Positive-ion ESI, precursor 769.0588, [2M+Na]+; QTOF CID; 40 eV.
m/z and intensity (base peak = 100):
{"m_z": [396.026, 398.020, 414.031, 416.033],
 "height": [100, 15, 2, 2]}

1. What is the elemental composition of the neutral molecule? C16H14ClF2NO3S
2. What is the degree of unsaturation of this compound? 9
